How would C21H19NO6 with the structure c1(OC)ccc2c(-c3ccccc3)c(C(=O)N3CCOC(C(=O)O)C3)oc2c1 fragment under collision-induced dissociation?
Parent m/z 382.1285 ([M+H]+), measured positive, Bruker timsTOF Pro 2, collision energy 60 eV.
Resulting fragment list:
TALL (> 30 %) | 195.0810 [C14H11O+]
MEDIUM (5–30 %) | 152.0624, 180.0574 [C13H8O+], 208.0522 [C14H8O2+], 223.0758 [C15H11O2+], 251.0701 [C16H11O3+]
SHORT (≤ 5 %) | 165.0700 [C13H9+], 236.0466
